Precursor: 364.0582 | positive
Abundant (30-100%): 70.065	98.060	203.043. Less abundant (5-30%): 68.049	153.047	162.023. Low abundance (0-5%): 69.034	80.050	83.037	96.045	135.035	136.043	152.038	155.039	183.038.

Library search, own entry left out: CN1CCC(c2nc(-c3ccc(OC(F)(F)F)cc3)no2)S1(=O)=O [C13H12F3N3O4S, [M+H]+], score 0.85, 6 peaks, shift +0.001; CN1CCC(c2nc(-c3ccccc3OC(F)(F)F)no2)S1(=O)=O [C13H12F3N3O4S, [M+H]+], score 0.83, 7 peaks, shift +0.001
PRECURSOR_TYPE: [M+H]+
Calculate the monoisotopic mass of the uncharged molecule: 363.0501
Formula: C13H12F3N3O4S
Which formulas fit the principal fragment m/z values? 203.043 C8H6F3N2O+; 135.035 C7H4FN2+; 70.065 C4H8N+; 68.049 C4H6N+
How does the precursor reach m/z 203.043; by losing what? C5H7NO3S
Annotated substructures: sulfonamide; benzene ring; aryl fluoride
Give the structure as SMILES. CN1CCC(c2nc(-c3cc(OC(F)F)ccc3F)no2)S1(=O)=O
Instrument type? Bruker timsTOF Pro 2
Which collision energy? 40 eV
Collision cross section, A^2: 174.5
